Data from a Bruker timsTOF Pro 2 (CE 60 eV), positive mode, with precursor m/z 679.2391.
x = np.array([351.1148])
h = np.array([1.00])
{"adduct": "[2M+Na]+", "formula": "C18H20N2O2S"}
